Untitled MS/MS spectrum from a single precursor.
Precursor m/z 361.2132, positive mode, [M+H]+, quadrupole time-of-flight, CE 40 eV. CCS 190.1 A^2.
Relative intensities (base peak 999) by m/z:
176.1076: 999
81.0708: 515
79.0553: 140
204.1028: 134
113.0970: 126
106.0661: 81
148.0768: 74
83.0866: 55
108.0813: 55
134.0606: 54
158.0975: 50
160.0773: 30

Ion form [M+H]+; neutral M computed as 361.2132 - 1.0073 = 360.2059.
Q: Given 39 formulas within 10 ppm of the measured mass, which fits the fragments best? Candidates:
C20H28N2O4 +2.8 ppm, 100%
C18H25FN6O -4.1 ppm, 100%
C13H25FN8O3 +7.1 ppm, 92%
C15H26F2N6O2 -7.2 ppm, 92%
Fragment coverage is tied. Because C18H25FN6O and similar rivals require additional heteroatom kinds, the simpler C20H28N2O4 is chosen (+2.8 ppm; RDBE 8).
Breaking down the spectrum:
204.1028 C12H14NO2+, loss of C8H15NO2
176.1076 C11H14NO+, loss of C9H15NO3
148.0768 C9H10NO+, loss of C11H19NO3
113.0970 C7H13O+, loss of C13H16N2O3
106.0661 C7H8N+, loss of C13H21NO4
81.0708 C6H9+, loss of C14H20N2O4
79.0553 C6H7+, loss of C14H22N2O4
Fragment-to-structure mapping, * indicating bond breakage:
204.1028 *Cc1cccc(NC(=O)C2CCCO2)c1
113.0970 *C1(CCOC)CCC1
81.0708 *CCC1(*)CCC1
The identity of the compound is COCCC1(C(=O)NCc2cccc(NC(=O)C3CCCO3)c2)CCC1, formula C20H28N2O4.
